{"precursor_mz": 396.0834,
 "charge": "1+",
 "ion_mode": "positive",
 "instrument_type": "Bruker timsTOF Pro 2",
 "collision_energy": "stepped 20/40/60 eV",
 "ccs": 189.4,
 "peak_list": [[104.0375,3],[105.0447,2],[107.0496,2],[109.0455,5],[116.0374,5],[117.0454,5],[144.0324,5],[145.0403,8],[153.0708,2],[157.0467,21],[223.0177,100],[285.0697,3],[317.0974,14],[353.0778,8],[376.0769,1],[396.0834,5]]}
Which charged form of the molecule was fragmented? [M+H]+
Neutral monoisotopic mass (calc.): 395.0751
Elemental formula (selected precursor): C17H16F2N3O4S+
Peak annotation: 317.0974 C16H13F2N3O2+; 157.0467 C8H7F2O+; 116.0374 C7H4N2+
Give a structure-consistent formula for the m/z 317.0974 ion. C16H13F2N3O2+
Loss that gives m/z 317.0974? CH3O2S
MolecularFormula: C17H15F2N3O4S
Total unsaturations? 11
Groups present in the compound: amide; benzene ring; pyridine; imidazole
2D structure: CS(=O)(=O)c1nc(C(=O)NCc2cccc(OC(F)F)c2)c2ccccn12
What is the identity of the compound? N-{[3-(difluoromethoxy)phenyl]methyl}-3-methanesulfonylimidazo[1,5-a]pyridine-1-carboxamide
